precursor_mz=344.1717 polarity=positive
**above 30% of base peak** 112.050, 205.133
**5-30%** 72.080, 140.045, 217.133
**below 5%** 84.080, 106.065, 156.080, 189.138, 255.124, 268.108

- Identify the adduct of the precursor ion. [M+H]+
- Which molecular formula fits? C17H21N5O3
- Propose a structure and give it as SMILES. CCN(C(=O)Cn1ncn(C)c1=O)C1CCN(c2ccccc2)C1=O
- MS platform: Orbitrap ID-X
- Which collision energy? NCE 30%
